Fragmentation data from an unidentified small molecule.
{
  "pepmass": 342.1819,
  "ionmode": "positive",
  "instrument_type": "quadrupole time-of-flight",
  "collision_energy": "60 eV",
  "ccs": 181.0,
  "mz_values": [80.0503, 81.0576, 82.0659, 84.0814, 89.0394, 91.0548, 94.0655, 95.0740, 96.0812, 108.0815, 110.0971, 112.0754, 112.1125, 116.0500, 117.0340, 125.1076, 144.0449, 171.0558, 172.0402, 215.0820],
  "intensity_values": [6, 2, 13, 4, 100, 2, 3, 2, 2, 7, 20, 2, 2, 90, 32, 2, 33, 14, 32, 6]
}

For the [M+H]+ case the neutral comes to 342.1819 - 1.0073 = 341.1746 Da.
Got 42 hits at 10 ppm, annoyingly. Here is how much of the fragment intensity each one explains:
C12H23N9OS 0.0 ppm, 95%
C19H23N3O3 +2.0 ppm, 100%
C13H24N7O2P +5.0 ppm, 88%
Formula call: C19H23N3O3 | +2.0 ppm | RDBE 10
My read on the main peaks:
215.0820 C12H11N2O2+, loss of C7H13NO
172.0402 C10H6NO2+, loss of C9H18N2O
171.0558 C10H7N2O+, loss of C9H17NO2
144.0449 C9H6NO+, loss of C10H18N2O2
116.0500 C8H6N+, loss of C11H18N2O3
110.0971 C7H12N+, loss of C12H12N2O3
108.0815 C7H10N+, loss of C12H14N2O3
82.0659 C5H8N+, loss of C14H16N2O3
80.0503 C5H6N+, loss of C14H18N2O3
It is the C19H23N3O3 compound drawn as O=C(c1ocnc1-c1ccccc1)N1CCOC2CCN(CC)CC21.
